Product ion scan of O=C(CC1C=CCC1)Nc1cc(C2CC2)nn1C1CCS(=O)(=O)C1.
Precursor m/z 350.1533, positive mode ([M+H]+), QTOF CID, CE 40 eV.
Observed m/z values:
mz,intensity,formula
109.065,5,C7H9O+
119.017,28,C4H7O2S+
124.087,100,C6H10N3+
148.087,14,C8H10N3+
150.067,16,C7H8N3O+
214.134,7,C13H16N3+
232.145,11,C13H18N3O+
242.096,100,C10H16N3O2S+
CCS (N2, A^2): 184.9
